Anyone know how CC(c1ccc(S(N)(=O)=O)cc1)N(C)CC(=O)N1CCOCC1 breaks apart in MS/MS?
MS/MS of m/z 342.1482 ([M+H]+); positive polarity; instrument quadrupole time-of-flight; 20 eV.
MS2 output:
m/z = 88.077 | h = 62
m/z = 159.114 | h = 999
m/z = 184.043 | h = 164
m/z = 227.085 | h = 65
m/z = 342.149 | h = 319
Collision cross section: 178.6
